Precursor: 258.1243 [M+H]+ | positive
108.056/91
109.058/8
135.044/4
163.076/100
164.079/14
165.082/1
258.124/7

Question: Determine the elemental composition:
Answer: C14H15N3O2
Question: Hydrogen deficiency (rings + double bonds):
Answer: 9
Question: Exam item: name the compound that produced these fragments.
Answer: N-[(3,4-dihydro-2H-1,5-benzodioxepin-7-yl)methyl]pyrimidin-2-amine
Question: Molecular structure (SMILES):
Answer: c1cnc(NCc2ccc3c(c2)OCCCO3)nc1
Question: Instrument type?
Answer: Bruker timsTOF Pro 2
Question: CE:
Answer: 20 eV
Question: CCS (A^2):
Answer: 157.7
